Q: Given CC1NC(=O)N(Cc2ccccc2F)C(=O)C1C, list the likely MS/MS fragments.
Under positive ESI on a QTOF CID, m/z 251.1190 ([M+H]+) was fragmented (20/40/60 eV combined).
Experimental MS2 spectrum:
-----
83.0299 | 0.17
83.0500 | 0.05
98.0605 | 0.05
109.0452 | 1.00
126.0553 | 0.06
155.0820 | 0.20
251.1196 | 0.06
-----
